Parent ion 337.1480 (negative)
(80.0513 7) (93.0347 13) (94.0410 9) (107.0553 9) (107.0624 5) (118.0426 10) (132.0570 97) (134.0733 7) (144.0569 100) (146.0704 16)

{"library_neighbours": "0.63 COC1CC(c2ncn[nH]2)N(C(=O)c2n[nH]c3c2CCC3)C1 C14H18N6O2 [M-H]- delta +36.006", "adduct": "[M-H]-", "candidate_formulas": "C16H20F2N4O2 (-0.5 ppm), C16H28F2OS2 (+0.9 ppm), C19H19FN4O (+2.9 ppm), C19H27FS2 (+4.3 ppm), C10H23ClN8O3 (-8.5 ppm); 47 CHNOPSFCl formulas within 10 ppm", "formula": "C16H20F2N4O2", "smiles": "Cc1nn(CC(=O)NCC2(O)CCC(F)(F)CC2)c2ncccc12", "name": "N-[(4,4-difluoro-1-hydroxycyclohexyl)methyl]-2-{3-methyl-1H-pyrazolo[3,4-b]pyridin-1-yl}acetamide", "instrument": "Bruker timsTOF Pro 2", "collision_energy": "40 eV", "ccs": "178.8"}
